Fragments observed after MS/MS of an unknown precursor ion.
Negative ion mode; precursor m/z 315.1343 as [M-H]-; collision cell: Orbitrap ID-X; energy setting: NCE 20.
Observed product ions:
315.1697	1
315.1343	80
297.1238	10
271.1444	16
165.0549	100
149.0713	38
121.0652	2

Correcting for [M-H]-, the parent compound comes out at 315.1343 + 1.0073 = 316.1416 Da.
Filtering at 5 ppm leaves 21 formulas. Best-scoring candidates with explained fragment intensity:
C12H21ClN6O2 +0.4 ppm, 100%
C11H21N6O3P +1.0 ppm, 100%
C15H22F2N2OS -1.6 ppm, 90%
C17H20N2O4 -2.3 ppm, 100%
Tied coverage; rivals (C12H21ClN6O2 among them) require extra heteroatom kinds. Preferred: C17H20N2O4, -2.3 ppm, RDBE 9.
Fragment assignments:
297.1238 C17H17N2O3-, loss of water (H2O)
271.1444 C16H19N2O2-, loss of carbon dioxide (CO2)
165.0549 C9H9O3-, loss of C8H10N2O
149.0713 C8H9N2O-, loss of C9H10O3
Taken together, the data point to CC(=O)Nc1ccc(NC(=O)C2CC(C)=CCC2C(=O)O)cc1 (C17H20N2O4).
Stereochemistry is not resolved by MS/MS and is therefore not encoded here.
